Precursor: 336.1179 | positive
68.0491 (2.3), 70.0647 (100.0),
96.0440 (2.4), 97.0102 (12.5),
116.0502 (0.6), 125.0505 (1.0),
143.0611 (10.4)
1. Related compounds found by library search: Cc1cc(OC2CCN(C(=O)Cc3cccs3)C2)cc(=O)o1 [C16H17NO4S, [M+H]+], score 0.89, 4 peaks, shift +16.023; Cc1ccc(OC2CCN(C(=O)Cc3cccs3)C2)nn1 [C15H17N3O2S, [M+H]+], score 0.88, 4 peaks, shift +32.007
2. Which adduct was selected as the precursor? [M+H]+
3. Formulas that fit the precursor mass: C14H12F3N7 (0.0 ppm), C16H18FN3O2S (+0.7 ppm), C11H21F3NO5P (-1.0 ppm), C9H18FN9S2 (-1.3 ppm), C12H21ClF3NO4 (-1.5 ppm); 31 CHNOPSFCl formulas within 5 ppm
4. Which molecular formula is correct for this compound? C16H18FN3O2S
5. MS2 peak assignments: 143.0611 C6H8FN2O+; 97.0102 C5H5S+; 70.0647 C4H8N+
6. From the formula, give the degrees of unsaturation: 9
7. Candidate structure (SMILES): CCc1ncnc(OC2CCN(C(=O)Cc3ccsc3)C2)c1F
8. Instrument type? Orbitrap ID-X
9. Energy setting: 60% (normalized)
